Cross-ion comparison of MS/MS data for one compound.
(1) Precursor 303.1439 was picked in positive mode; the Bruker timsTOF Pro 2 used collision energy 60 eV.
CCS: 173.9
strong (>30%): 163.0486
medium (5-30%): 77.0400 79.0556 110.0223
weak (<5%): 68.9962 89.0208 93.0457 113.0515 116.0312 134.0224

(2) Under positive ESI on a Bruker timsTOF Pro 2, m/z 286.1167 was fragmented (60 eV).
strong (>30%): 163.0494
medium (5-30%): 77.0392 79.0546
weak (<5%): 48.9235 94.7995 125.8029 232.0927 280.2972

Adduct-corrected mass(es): 302.1366 from 303.1439 as [M+H]+; 302.1360 from 286.1167 as [M+H-NH3]+.
{"formula": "C13H17F3N4O", "fragments": "from the [M+H-NH3]+ precursor, 163.0494 C6H6F3N2+, 79.0546 C6H7+", "smiles": "Cn1nc(CNC(=O)C2CC(N)C3CC23)cc1C(F)(F)F"}
